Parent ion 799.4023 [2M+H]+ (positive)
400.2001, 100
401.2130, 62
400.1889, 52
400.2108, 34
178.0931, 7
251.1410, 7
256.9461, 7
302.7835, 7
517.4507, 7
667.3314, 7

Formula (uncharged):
C20H23F2N7
Instrument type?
Bruker timsTOF Pro 2
Collision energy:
40 eV
CCS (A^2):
263.3
